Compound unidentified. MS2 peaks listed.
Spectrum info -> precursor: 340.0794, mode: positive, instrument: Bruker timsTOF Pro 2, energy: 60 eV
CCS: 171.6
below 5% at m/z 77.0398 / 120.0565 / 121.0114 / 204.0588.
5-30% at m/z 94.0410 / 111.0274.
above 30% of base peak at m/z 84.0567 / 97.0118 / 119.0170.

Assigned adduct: [M+H]+. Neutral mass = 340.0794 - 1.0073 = 339.0721 Da.
Mass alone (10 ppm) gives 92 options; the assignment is C14H17N3O3S2, error +2.9 ppm, RDBE 8.
Taking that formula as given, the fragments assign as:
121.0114 C7H5S+, loss of C7H13N3O3S
120.0565 C6H6N3+, loss of C8H12O3S2
119.0170 C4H7O2S+, loss of C10H11N3OS
111.0274 C6H7S+, loss of C8H11N3O3S
97.0118 C5H5S+, loss of C9H13N3O3S
94.0410 C4H4N3+, loss of C10H14O3S2
84.0567 C3H6N3+, loss of C11H12O3S2
Fragments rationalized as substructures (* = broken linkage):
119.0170 *C1CCS(=O)(=O)C1
111.0274 *CCc1ccsc1
97.0118 *Cc1ccsc1
84.0567 *Nc1ccnn1*
So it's O=C(CCc1ccsc1)Nc1ccnn1C1CCS(=O)(=O)C1, which fits C14H17N3O3S2.
